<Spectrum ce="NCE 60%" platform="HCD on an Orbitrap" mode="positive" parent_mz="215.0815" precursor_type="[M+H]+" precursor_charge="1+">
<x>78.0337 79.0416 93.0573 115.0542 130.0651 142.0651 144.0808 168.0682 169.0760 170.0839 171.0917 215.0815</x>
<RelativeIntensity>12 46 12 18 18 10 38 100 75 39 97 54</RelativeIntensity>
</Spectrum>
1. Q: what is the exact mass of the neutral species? 214.0742
2. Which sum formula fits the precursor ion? C12H11N2O2+
3. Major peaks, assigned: 171.0917 C11H11N2+; 169.0760 C11H9N2+; 168.0682 C11H8N2+
4. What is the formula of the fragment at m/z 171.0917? C11H11N2+
5. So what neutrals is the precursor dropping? CO2 (carbon dioxide) to 171.0917, CH2O2 (formic acid (or H2O + CO)) to 169.0760
6. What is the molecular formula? C12H10N2O2
7. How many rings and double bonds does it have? 9
8. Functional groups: carboxylic acid, aniline nitrogen, benzene ring, pyridine
9. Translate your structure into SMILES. O=C(O)c1cccc(Nc2ccncc2)c1
